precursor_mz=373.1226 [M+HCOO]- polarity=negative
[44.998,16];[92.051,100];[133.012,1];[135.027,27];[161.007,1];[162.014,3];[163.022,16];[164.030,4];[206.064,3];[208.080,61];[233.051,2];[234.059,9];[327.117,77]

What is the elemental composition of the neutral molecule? C18H20N2O2S. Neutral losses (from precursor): CH2O2 (formic acid from the adduct) to 327.117. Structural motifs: amide; benzene ring; thiophene. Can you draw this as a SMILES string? O=C(Nc1ccccc1)C1CCc2sc(C(=O)N(C)C)cc2C1. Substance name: N2,N2-DIMETHYL-N5-PHENYL-4,5,6,7-TETRAHYDRO-1-BENZOTHIOPHENE-2,5-DICARBOXAMIDE. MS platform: Orbitrap ID-X, MSn scans merged into one pseudo-MS2. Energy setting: NCE 15/20/40/60 merged.
